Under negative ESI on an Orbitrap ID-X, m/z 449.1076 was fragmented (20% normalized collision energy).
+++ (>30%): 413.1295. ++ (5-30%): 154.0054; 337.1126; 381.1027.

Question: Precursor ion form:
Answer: [M+Cl]-
Question: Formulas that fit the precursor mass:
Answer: C13H26ClF3N2O7 (+0.3 ppm), C19H27ClN2O4S (+0.5 ppm), C11H27N8O3PS2 (-0.8 ppm), C11H23ClN8O7 (+0.9 ppm), C21H28Cl2O4 (+4.2 ppm); 92 CHNOPSFCl formulas within 5 ppm
Question: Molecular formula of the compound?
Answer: C19H27ClN2O4S
Question: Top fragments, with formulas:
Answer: 413.1295 C19H26ClN2O4S-; 381.1027 C18H22ClN2O3S-
Question: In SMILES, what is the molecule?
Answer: O=C(NC(CCSC)C(=O)OC)C(CC(C)C)NC(=O)c1ccc(Cl)cc1
